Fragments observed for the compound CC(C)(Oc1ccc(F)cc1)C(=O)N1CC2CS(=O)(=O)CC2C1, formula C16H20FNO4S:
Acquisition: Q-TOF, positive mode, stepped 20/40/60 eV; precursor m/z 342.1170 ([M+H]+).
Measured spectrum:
peak 69.0344 I=7 "C4H5O+"
peak 138.1284 I=5 "C9H16N+"
peak 153.0717 I=8 "C9H10FO+"
peak 162.0590 I=5 "C6H12NO2S+"
peak 202.0901 I=16 "C9H16NO2S+"
peak 230.0854 I=100
peak 342.1175 I=3 "C16H21FNO4S+"
Collision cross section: 175.7
